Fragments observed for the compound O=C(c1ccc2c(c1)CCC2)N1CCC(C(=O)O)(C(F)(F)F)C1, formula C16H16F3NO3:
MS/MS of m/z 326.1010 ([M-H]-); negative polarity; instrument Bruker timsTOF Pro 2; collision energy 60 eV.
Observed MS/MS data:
big peaks (over 30%): 68.9958 [CF3-] / 78.0350 [C5H4N-] / 98.0413 / 109.0273 [C4H4F3-] / 140.0508 [C10H6N-]
mid-size peaks (5 to 30%): 113.0397 [C9H5-] / 114.0474 [C9H6-] / 115.0552 [C9H7-] / 143.0504 [C10H7O-] / 194.0608 [C13H8NO-] / 220.0762 [C15H10NO-] / 260.0887 [C15H12F2NO-]
Ion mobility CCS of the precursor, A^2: 177.0
